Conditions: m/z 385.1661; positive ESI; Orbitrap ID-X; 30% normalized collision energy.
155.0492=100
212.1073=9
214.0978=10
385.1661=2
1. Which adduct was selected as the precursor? [M+H]+
2. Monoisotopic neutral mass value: 384.1586
3. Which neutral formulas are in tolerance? C23H20N4O2 (+0.5 ppm), C8H21F5N10S (-0.9 ppm), C20H29FO2S2 (-1.2 ppm); 53 CHNOPSFCl formulas within 5 ppm
4. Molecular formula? C23H20N4O2
5. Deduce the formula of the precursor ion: C23H21N4O2+
6. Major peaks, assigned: 214.0978 C12H12N3O+; 212.1073 C14H14NO+; 155.0492 C11H7O+
7. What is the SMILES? O=C(NCCCn1nc(-c2ccncc2)ccc1=O)c1ccc2ccccc2c1
